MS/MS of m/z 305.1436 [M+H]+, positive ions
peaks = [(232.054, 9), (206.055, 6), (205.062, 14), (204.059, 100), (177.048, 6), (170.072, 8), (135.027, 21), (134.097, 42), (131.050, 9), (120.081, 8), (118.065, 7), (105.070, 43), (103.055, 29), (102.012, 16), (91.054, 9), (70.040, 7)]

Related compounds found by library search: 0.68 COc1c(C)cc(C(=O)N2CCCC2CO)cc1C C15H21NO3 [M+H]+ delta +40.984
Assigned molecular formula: C15H20N4OS
Formula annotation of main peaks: 204.059 C10H10N3S+; 135.027 C8H7S+; 134.097 C9H12N+; 131.050 C9H7O+; 105.070 C8H9+; 103.055 C8H7+; 102.012 C2H4N3S+; 91.054 C7H7+
Structure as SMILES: C(C)(C)n1cnnc1SC(Cc1ccccc1)C(=O)NC
Instrument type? Bruker timsTOF Pro 2
Which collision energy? 40 eV
CCS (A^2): 167.9
